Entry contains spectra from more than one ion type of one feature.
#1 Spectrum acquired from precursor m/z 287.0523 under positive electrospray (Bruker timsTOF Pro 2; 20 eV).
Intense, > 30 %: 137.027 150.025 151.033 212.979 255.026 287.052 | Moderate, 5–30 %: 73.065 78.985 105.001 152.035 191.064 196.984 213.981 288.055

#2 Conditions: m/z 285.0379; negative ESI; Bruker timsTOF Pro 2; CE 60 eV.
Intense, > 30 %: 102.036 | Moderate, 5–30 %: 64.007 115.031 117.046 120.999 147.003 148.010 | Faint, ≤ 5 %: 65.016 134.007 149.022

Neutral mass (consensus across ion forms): 286.0450 from 287.0523 as [M+H]+; 286.0452 from 285.0379 as [M-H]-
- Which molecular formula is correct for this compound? C11H14N2O3S2
- Which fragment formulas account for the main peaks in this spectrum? from the [M+H]+ precursor, 255.026 C10H11N2O2S2+, 212.979 C7H5N2O2S2+, 151.033 C7H7N2S+, 150.025 C7H6N2S+, 137.027 C4H9O3S+
- SMILES: c1cccc2snc(NS(=O)(=O)CC(C)OC)c12
